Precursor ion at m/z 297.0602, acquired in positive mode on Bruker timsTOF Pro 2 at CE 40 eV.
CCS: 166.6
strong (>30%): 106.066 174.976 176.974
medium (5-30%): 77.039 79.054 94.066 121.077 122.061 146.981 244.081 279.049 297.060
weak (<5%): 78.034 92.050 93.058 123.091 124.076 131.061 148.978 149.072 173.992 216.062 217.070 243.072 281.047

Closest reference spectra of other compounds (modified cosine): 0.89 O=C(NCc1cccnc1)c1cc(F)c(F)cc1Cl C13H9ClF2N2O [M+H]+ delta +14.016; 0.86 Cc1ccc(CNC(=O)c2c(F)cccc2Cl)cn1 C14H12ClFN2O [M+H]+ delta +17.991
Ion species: [M+H]+
Monoisotopic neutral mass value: 296.0528
Which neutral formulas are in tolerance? C14H11ClF2N2O (+0.4 ppm), C8H13ClF4N2O3 (-7.3 ppm), C11H9FN4O5 (-9.4 ppm), C5H12F4N6S2 (+9.5 ppm); 59 CHNOPSFCl formulas within 10 ppm
What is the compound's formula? C14H11ClF2N2O
RDBE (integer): 9
Putative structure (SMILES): Cc1ccc(CNC(=O)c2cc(F)c(F)cc2Cl)cn1
